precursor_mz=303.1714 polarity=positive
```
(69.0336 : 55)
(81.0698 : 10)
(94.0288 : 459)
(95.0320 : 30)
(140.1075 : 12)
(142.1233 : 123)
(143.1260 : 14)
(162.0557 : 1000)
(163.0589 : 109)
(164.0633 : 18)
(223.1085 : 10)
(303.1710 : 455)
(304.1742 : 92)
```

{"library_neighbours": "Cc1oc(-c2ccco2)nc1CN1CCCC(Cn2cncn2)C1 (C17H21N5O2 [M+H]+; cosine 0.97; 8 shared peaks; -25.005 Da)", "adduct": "[M+H]+", "neutral_mass": "302.1630", "candidate_formulas": "C12H25F3N2OS (+0.5 ppm), C17H22N2O3 (+3.6 ppm), C15H19FN6 (-4.6 ppm), C11H23N6O2P (+7.0 ppm), C10H19FN8O2 (+8.7 ppm); 23 CHNOPSFCl formulas within 10 ppm", "formula": "C17H22N2O3", "groups": "tertiary amine; morpholine; furan", "smiles": "Cc1oc(-c2ccco2)nc1CN1CCOC2(CCCC2)C1", "instrument": "Bruker timsTOF Pro 2", "collision_energy": "stepped 20/40/60 eV", "ccs": "172.2"}
